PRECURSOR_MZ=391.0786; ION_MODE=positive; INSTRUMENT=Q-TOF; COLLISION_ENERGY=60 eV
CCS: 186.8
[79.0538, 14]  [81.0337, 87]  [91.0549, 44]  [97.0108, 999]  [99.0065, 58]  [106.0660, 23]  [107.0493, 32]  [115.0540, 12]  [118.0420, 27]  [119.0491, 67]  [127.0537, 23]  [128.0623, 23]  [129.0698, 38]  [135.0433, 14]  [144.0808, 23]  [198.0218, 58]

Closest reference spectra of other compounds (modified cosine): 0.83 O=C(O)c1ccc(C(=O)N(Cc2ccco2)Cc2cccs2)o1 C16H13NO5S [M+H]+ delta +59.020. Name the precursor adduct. [M+H]+. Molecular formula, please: C18H18N2O4S2. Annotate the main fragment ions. 119.0491 C8H7O+, 97.0108 C5H5S+, 81.0337 C5H5O+. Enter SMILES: Cc1ccc(S(=O)(=O)NCc2ccco2)cc1C(=O)NCc1cccs1. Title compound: 5-{[(furan-2-yl)methyl]sulfamoyl}-2-methyl-N-[(thiophen-2-yl)methyl]benzamide.
